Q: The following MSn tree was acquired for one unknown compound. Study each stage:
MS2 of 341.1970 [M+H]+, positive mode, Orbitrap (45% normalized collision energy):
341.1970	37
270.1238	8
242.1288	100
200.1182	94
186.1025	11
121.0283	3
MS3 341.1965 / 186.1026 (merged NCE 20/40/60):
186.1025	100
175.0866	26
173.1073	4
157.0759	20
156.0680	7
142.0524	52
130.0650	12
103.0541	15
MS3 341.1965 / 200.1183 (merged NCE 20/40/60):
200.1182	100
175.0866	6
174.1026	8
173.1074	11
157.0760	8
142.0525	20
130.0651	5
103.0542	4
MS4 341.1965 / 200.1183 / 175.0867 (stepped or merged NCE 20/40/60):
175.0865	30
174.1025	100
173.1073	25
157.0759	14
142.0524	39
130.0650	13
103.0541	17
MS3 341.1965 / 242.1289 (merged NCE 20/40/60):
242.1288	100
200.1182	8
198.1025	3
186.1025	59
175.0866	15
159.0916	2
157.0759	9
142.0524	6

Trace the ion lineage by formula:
C19H25N4O2+, minus C8H13NO2 gives C11H12N3+
C19H25N4O2+, minus C7H11NO2 gives C12H14N3+
C19H25N4O2+, minus C5H9NO gives C14H16N3O+
Q: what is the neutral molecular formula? C19H24N4O2
Write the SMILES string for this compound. Cc1cc(C)c2ccc(N3CCOC(C(=O)N4CCCC4)C3)nc2n1
